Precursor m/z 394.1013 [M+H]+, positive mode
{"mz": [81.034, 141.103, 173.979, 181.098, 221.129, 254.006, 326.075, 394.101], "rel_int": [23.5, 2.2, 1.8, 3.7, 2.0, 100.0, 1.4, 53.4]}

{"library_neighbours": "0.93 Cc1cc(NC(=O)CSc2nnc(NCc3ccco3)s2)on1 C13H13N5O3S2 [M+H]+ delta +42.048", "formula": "C16H19N5O3S2", "fragments": "254.006 C9H8N3O2S2+, 181.098 C9H13N2O2+, 81.034 C5H5O+", "groups": "amide; thioether; furan", "smiles": "CC(C)(C)c1cc(NC(=O)CSc2nnc(NCc3ccco3)s2)on1", "instrument": "Bruker timsTOF Pro 2", "collision_energy": "20 eV", "ccs": "198.7"}
